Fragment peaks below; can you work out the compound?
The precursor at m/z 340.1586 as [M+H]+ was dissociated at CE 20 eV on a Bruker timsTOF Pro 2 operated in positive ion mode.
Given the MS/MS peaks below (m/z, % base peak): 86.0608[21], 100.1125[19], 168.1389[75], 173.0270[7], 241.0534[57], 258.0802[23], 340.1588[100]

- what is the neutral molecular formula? C17H25NO4S
- Which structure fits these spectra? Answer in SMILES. CS(=O)(=O)c1ccc(OCCCC(=O)NC2CCCCC2)cc1
